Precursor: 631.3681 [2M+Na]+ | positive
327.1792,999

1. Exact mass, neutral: 304.1899
2. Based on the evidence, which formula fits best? C16H24N4O2
3. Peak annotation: 327.1792 C16H24N4NaO2+
4. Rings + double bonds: 7
5. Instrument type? Bruker timsTOF Pro 2
6. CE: 60 eV
7. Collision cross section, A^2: 243.0
